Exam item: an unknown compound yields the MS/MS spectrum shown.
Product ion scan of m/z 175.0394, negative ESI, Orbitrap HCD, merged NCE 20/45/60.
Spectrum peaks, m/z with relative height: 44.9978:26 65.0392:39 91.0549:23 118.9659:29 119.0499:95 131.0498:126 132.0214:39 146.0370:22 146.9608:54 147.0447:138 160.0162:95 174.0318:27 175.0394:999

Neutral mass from [M-H]-: 175.0394 + 1.0073 = 176.0467 Da.
Q: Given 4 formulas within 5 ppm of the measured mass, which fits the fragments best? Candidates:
C5H9ClN4O +1.1 ppm, 5%
C8H10F2S -2.6 ppm, 26%
C5H8F4O2 +3.6 ppm, 4%
C10H8O3 -3.8 ppm, 88%
Peak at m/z 147.0447: consistent with C9H7O2- from C10H8O3, impossible for C8H10F2S.
Consensus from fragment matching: C10H8O3 (-3.8 ppm error, RDBE 7).
Fragment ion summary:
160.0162 C9H4O3-, loss of a methyl radical (CH3)
147.0447 C9H7O2-, loss of carbon monoxide (CO)
132.0214 C8H4O2-, loss of C2H3O
131.0498 C9H7O-, loss of CO2
119.0499 C8H7O-, loss of C2O2
The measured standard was 6-Hydroxy-4-methylcoumarin (C10H8O3), SMILES Cc1cc(=O)oc2ccc(O)cc12.
